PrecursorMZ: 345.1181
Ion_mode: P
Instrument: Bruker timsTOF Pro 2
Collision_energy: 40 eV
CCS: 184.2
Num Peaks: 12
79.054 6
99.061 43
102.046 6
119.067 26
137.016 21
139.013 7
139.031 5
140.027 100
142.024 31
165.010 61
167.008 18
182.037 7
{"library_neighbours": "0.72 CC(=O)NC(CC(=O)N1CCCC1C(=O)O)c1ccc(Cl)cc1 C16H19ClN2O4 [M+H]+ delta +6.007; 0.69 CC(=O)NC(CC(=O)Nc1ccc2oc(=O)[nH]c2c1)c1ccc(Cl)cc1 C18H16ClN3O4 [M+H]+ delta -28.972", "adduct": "[M+H]+", "candidate_formulas": "C16H19ClF2N2O2 (+1.5 ppm), C11H19ClF6N2O (+5.3 ppm), C11H22ClFN4O3S (+6.7 ppm), C14H21FN4OS2 (-9.5 ppm); 79 CHNOPSFCl formulas within 10 ppm", "formula": "C16H19ClF2N2O2", "smiles": "NC(=O)CC(NC(=O)C1CCC(F)(F)CC1)c1cccc(Cl)c1"}
